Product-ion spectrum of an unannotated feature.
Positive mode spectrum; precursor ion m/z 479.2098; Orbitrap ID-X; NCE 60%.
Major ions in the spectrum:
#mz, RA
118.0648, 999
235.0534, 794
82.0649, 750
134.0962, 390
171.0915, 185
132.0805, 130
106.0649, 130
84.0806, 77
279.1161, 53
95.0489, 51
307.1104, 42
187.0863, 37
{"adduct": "[M+H]+", "neutral_mass": "478.2039", "precursor_ion": "C26H31N4O3S+", "fragments": "235.0534 C11H11N2O2S+, 171.0915 C11H11N2+, 134.0962 C9H12N+, 132.0805 C9H10N+, 118.0648 C8H8N+, 106.0649 C7H8N+, 84.0806 C5H10N+, 82.0649 C5H8N+", "diagnostic_ions": "84.0806 = tetrahydropyridinium (piperidine type)", "formula": "C26H30N4O3S", "rdbe": "14", "groups": "amide, sulfonamide, benzene ring, piperidine, pyrazole", "smiles": "Cc1nn(-c2ccccc2)c(C)c1S(=O)(=O)N1CCC(C(=O)N2CCc3ccccc3C2)CC1", "name": "2-{1-[(3,5-DIMETHYL-1-PHENYL-1H-PYRAZOL-4-YL)SULFONYL]PIPERIDINE-4-CARBONYL}-1,2,3,4-TETRAHYDROISOQUINOLINE"}
